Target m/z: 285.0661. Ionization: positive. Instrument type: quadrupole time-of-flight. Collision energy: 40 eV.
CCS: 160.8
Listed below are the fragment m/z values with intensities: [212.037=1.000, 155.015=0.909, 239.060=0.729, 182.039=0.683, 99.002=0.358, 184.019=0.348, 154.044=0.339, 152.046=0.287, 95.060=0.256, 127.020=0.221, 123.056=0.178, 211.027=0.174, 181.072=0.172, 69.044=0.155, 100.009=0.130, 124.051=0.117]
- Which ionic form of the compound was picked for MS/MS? [M+H]+
- Give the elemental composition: C10H12N4O4S
- Translate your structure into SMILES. CC(Sc1nc2c([nH]1)c(=O)n(C)c(=O)n2C)C(=O)O
